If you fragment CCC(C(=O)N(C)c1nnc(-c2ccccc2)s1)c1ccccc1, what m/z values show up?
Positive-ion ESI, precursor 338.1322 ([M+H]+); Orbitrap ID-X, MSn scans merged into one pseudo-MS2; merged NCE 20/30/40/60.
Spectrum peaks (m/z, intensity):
57.0447 8
62.0058 54
65.0385 4
74.0058 11
77.0385 5 C6H5+
89.0166 21
91.0540 21 C7H7+
95.0490 3
103.0415 3
104.0493 3
109.0106 3
119.0602 2
119.0853 6 C9H11+
121.0106 2
161.0166 2 C8H5N2S+
192.0589 100 C9H10N3S+
265.1337 2
338.1320 38 C19H20N3OS+
